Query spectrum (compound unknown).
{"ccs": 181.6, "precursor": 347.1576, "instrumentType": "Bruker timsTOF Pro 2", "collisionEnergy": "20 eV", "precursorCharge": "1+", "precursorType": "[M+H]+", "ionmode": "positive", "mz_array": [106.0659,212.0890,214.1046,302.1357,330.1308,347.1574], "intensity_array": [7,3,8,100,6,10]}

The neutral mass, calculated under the [M+H]+ assumption, is 347.1576 - 1.0073 = 346.1503 Da.
formula_candidates=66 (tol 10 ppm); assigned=C19H20F2N2O2; error=+3.0 ppm; rdbe=10
Can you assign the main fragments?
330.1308 C19H18F2NO2+, loss of ammonia (H3N)
302.1357 C18H18F2NO+, loss of formamide (or NH3 + CO) (CH3NO)
214.1046 C11H14F2NO+, loss of C8H7NO
212.0890 C11H12F2NO+, loss of C8H9NO
Annotated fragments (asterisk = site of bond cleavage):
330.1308 *C(C(=O)N1CCC(Oc2ccc(F)cc2F)CC1)c1ccccc1
214.1046 *N1CCC(Oc2ccc(F)cc2F)CC1
212.0890 *N1CCC(Oc2ccc(F)cc2F)CC1
Structure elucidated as NC(C(=O)N1CCC(Oc2ccc(F)cc2F)CC1)c1ccccc1; its formula is C19H20F2N2O2.
